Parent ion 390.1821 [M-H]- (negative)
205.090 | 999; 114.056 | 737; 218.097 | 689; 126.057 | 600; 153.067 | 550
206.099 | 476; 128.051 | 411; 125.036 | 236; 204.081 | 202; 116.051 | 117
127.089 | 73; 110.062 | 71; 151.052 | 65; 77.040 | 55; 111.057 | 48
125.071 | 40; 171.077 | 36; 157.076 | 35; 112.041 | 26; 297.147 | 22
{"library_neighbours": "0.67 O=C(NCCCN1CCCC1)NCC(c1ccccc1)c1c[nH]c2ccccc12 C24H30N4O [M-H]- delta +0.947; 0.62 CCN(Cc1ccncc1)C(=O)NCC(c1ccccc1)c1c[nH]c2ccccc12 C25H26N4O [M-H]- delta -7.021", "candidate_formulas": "C23H25N3O3 (-0.6 ppm), C13H31F2N5O2S2 (+1.7 ppm), C11H28F2N7O4P (-3.8 ppm), C11H31ClN7O4P (+7.7 ppm), C18H23F2N7O (-9.8 ppm); 81 CHNOPSFCl formulas within 10 ppm", "formula": "C23H25N3O3", "fragments": "218.097 C16H12N-, 206.099 C15H12N-, 205.090 C15H11N-, 153.067 C7H9N2O2-, 128.051 C9H6N-, 126.057 C6H8NO2-, 125.036 C5H5N2O2-, 114.056 C5H8NO2-", "rdbe": "13", "groups": "carboxylic acid, amide, tertiary amine, benzene ring, indole, pyrrolidine", "smiles": "O=C(CN1CCCC1C(=O)O)NCC(c1ccccc1)c1c[nH]c2ccccc12", "name": "1-({[2-(1H-indol-3-yl)-2-phenylethyl]carbamoyl}methyl)pyrrolidine-2-carboxylic acid", "instrument": "Bruker timsTOF Pro 2", "collision_energy": "60 eV", "ccs": "193.1"}
